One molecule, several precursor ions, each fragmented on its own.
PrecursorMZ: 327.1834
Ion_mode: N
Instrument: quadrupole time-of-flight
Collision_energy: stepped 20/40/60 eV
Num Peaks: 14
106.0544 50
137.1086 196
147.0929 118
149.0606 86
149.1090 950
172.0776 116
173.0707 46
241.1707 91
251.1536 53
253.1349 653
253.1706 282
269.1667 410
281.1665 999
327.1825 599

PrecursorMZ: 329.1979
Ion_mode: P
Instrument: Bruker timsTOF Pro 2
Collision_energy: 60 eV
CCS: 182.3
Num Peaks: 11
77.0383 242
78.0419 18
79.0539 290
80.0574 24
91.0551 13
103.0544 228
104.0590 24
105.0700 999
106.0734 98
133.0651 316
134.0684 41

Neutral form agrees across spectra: 328.1907 from 327.1834 as [M-H]-, 328.1906 from 329.1979 as [M+H]+.
1. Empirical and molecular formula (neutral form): C18H24N4O2
2. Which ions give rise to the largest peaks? from the [M+H]+ precursor, 133.0651 C9H9O+; 105.0700 C8H9+; 103.0544 C8H7+; 79.0539 C6H7+; 77.0383 C6H5+
3. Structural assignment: Cc1ccc(C(=O)NC2CCCCC2n2cc(CO)nn2)c(C)c1
